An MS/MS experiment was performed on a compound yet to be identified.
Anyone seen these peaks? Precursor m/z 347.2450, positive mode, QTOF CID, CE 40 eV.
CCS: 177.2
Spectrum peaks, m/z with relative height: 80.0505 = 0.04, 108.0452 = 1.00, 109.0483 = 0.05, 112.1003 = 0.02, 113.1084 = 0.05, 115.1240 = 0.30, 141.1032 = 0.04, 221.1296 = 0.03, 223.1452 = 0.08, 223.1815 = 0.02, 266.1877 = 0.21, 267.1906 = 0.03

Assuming [M+H]+, what neutral mass results? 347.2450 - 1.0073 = 346.2377 Da.
Within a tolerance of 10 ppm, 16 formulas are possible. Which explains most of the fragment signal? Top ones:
C12H30N10S +0.5 ppm, 40%
C19H30N4O2 +2.4 ppm, 96%
C14H31ClN8 +4.9 ppm, 93%
C12H27FN10O +6.9 ppm, 96%
Tied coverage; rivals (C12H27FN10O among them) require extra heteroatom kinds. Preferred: C19H30N4O2, +2.4 ppm, RDBE 7.
Explaining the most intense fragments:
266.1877 C14H24N3O2+, loss of C5H7N
223.1452 C12H19N2O2+, loss of C7H12N2
141.1032 C7H13N2O+, loss of C12H18N2O
115.1240 C6H15N2+, loss of C13H16N2O2
113.1084 C6H13N2+, loss of C13H18N2O2
108.0452 C6H6NO+, loss of C13H25N3O
80.0505 C5H6N+, loss of C14H25N3O2
Portions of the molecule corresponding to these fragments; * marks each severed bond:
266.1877 *C(=O)N1CCC(CC(=O)N2CCN(CC)CC2)CC1
141.1032 *C(=O)N1CCN(CC)CC1
115.1240 *N1CCN(CC)CC1
113.1084 *N1CCN(CC)CC1
Everything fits CCN1CCN(C(=O)CC2CCN(C(=O)c3cccn3C)CC2)CC1, a C19H30N4O2 molecule.
